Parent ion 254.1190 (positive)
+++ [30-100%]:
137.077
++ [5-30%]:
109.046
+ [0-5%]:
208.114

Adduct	[M+H]+
Neutral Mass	253.1114
Formula	C13H16FNO3
Fragments	137.077 C9H10F+; 109.046 C7H6F+
Name	(2S)-2-[2-(2-fluorophenyl)-2-methylpropanamido]propanoic acid
Smiles	CC(NC(=O)C(C)(C)c1ccccc1F)C(=O)O
Instrument	Bruker timsTOF Pro 2
Collision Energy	20 eV
Ccs	152.6
